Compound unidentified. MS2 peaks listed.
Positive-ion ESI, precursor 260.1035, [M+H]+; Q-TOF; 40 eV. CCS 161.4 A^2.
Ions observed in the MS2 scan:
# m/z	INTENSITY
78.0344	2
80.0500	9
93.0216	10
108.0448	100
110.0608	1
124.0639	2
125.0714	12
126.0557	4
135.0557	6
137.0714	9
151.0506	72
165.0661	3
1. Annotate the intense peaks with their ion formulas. 151.0506 C7H7N2O2+, 125.0714 C6H9N2O+, 108.0448 C6H6NO+, 93.0216 C5H3NO+, 80.0500 C5H6N+
2. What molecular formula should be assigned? C13H13N3O3
3. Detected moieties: amide, methoxy, pyridine
4. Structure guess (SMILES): COc1ccnc(NC(=O)c2cc(C3CC3)no2)c1
